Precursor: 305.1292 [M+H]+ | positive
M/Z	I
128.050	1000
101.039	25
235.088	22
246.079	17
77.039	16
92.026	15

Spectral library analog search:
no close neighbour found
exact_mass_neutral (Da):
304.1212
Possible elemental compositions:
C8H21FN4O5S (+0.8 ppm), C10H18FN6O2P (+2.1 ppm), C19H16N2O2 (+2.5 ppm); 41 CHNOPSFCl formulas within 10 ppm
Formula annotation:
C19H16N2O2
Which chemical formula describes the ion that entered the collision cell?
C19H17N2O2+
Give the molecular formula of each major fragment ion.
128.050 C9H6N+
Candidate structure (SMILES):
c1ccc(NC(=O)c2nccc3ccccc23)cc1OCC=C
MS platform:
Bruker timsTOF Pro 2
Which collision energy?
40 eV
Collision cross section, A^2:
175.7
